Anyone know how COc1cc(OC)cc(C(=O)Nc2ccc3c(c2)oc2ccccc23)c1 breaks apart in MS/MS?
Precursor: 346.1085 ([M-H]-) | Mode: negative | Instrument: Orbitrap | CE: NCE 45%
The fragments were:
**S, over 30%** 122.0366 95.0132 331.0848 346.1084
**M, 5 to 30%** 138.0315 330.0772 41.9979 123.0081
